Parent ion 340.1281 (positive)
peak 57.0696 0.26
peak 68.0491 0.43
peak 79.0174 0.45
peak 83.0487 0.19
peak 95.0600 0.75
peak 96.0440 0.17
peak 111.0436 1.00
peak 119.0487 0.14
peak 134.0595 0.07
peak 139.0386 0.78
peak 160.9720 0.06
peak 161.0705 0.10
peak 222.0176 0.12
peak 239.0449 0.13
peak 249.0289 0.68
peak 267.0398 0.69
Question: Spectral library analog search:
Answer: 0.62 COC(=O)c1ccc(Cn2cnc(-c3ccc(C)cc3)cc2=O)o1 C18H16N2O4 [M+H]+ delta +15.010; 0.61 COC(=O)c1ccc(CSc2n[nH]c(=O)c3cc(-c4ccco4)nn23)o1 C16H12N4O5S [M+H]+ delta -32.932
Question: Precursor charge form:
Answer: [M+H]+
Question: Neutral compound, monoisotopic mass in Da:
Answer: 339.1219
Question: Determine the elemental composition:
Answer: C18H17N3O4
Question: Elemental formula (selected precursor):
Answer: C18H18N3O4+
Question: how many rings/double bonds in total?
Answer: 12
Question: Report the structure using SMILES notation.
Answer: COC(=O)c1ccc(Cn2nc(C3CC3)n(-c3ccccc3)c2=O)o1
Question: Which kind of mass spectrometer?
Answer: Orbitrap ID-X
Question: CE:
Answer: NCE 60
